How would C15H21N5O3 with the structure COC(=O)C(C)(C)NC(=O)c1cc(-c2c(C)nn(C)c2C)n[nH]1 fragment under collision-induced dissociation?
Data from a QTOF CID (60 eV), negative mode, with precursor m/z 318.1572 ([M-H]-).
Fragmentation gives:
119.050:83
156.057:32 = C9H6N3-
160.074:80
160.079:31
175.099:56 = C9H11N4-
175.105:21
185.072:75
186.092:100
199.100:26
200.090:21
200.096:30 = C10H10N5-
CCS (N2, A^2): 188.1
